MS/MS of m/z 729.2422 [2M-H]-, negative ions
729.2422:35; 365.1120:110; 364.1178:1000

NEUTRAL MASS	365.1239
FORMULA	C19H18F3NO3
INSTRUMENT	Bruker timsTOF Pro 2
COLLISION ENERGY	20 eV
CCS	243.3
